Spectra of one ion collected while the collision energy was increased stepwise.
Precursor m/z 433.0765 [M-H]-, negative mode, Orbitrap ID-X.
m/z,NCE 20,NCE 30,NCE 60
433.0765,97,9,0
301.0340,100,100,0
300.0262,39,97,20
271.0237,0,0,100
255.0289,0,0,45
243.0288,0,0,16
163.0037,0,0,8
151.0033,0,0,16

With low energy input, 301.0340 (C15H9O7-) is the prominent product ion; with high energy input, 271.0237 (C14H7O6-) is.
fragments	301.0340 C15H9O7-; 300.0262 C15H8O7-; 271.0237 C14H7O6-; 255.0289 C14H7O5-; 151.0033 C7H3O4-
formula	C20H18O11
np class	Shikimates and Phenylpropanoids; Flavonoids; Flavonols
name	Avicularin
smiles	O=c1c(OC2OC(CO)C(O)C2O)c(-c2ccc(O)c(O)c2)oc2cc(O)cc(O)c12
